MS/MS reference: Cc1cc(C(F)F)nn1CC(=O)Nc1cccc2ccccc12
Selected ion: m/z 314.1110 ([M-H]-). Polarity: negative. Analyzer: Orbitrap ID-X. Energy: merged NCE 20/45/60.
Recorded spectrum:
{"mz": [78.0344,105.0453,111.0358,125.0514,131.0420,142.0655,145.0576,151.0306,171.0368,314.1100],
 "rel_int": [3,8,8,75,7,12,14,10,7,100],
 "ion": ["C5H4N-","C6H5N2-","C5H4FN2-","C6H6FN2-","C5H5F2N2-","C10H8N-","C6H7F2N2-","","","C17H14F2N3O-"]}
